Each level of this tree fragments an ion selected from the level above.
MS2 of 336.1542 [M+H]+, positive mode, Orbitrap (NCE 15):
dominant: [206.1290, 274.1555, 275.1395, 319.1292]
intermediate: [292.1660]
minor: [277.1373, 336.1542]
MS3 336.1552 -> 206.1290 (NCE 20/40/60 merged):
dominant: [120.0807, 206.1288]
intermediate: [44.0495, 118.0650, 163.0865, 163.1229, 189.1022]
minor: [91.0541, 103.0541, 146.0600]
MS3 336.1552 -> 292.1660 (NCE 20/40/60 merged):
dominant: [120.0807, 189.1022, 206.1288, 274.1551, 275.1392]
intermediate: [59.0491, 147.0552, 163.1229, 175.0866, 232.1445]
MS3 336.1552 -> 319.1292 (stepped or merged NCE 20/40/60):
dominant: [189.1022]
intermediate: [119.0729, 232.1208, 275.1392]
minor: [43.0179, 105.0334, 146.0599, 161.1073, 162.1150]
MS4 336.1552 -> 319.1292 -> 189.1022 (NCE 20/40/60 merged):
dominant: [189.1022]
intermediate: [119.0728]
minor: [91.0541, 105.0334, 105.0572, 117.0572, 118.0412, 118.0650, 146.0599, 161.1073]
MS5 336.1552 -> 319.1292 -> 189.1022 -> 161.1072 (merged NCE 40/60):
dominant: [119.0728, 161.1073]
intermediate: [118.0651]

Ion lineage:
C16H22N3O5+ -(C5H6O4)-> C11H16N3O+
C16H22N3O5+ -(CO2)-> C15H22N3O3+
C16H22N3O5+ -(H3N)-> C16H19N2O5+ -(C5H6O4)-> C11H13N2O+ -(CO)-> C10H13N2+
{"formula": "C16H21N3O5", "smiles": "COC(C)(C(=O)O)C(=O)N1CCN(c2ccc(C(N)=O)cc2)CC1"}
